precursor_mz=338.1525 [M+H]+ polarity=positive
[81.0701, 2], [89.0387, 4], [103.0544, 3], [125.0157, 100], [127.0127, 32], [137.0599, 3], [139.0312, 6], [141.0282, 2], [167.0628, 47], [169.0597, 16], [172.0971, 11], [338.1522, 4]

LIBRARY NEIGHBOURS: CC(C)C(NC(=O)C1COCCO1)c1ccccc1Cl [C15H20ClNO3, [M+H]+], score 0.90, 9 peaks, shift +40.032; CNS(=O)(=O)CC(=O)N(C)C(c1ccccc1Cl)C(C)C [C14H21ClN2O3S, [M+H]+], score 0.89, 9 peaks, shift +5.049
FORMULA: C18H24ClNO3
PRECURSOR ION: C18H25ClNO3+
SMILES: CC(C)C(NC(=O)C1CCC(C(=O)O)CC1)c1ccc(Cl)cc1
INSTRUMENT: Bruker timsTOF Pro 2
COLLISION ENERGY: 20/40/60 eV combined
CCS: 187.0
